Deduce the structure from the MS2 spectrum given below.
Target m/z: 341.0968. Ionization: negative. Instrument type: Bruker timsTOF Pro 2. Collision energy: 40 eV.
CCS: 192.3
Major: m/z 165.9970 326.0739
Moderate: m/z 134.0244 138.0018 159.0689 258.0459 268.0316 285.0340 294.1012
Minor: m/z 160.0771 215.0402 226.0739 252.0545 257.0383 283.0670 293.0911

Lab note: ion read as [M-H]-, so M = 341.0968 + 1.0073 = 342.1041 Da.
The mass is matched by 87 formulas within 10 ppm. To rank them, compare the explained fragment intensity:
C18H18N2O3S +0.8 ppm, 100%
C12H19N6O2PS +3.8 ppm, 100%
C9H20FN6O3PS +0.4 ppm, 96%
C13H19ClN6OS +3.3 ppm, 96%
Fragment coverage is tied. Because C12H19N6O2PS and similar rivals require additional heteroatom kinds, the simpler C18H18N2O3S is chosen (+0.8 ppm; RDBE 11).
Explaining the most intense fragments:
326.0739 C17H14N2O3S-, loss of a methyl radical (CH3)
285.0340 C14H9N2O3S-, loss of C4H8
268.0316 C14H8N2O2S-, loss of C4H9O
258.0459 C13H10N2O2S-, loss of C5H7O
165.9970 C7H4NO2S-, loss of C11H13NO
159.0689 C10H9NO-, loss of C8H8NO2S
138.0018 C6H4NOS-, loss of C12H13NO2
Hence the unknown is c1cc(S(C)=O)ccc1NC(=O)c1cccc(NC(=O)C2CC2)c1, corresponding to C18H18N2O3S.
